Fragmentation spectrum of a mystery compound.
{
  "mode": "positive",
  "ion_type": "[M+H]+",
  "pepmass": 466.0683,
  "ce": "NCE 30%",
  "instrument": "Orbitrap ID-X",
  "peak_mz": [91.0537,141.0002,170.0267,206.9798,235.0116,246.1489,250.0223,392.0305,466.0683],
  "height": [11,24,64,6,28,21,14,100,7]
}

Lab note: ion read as [M+H]+, so M = 466.0683 - 1.0073 = 465.0610 Da.
Allowing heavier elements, C21H24BrNO4S fits at +0.2 ppm (RDBE 10).
The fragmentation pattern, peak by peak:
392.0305 C18H19BrNO2S+, loss of C3H6O2 (methyl acetate or propionic acid)
250.0223 C12H13BrN+, loss of C9H12O4S
246.1489 C15H20NO2+, loss of C6H5BrO2S
235.0116 C12H12Br+, loss of C9H13NO4S
206.9798 C10H8Br+, loss of C11H17NO4S
170.0267 C7H8NO2S+, loss of C14H17BrO2
141.0002 C6H5O2S+, loss of C15H20BrNO2
91.0537 C7H7+, loss of C14H18BrNO4S; benzyl/tropylium
Portions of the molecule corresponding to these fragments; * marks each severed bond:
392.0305 *C1(Cc2ccccc2Br)CCN(S(=O)(=O)c2ccccc2)CC1
250.0223 *N1CCC(*)(Cc2ccccc2Br)CC1
246.1489 *c1ccccc1CC1(C(=O)OCC)CCN(*)CC1
141.0002 *S(=O)(=O)c1ccccc1
We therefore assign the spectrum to CCOC(=O)C1(Cc2ccccc2Br)CCN(S(=O)(=O)c2ccccc2)CC1, a compound of formula C21H24BrNO4S.
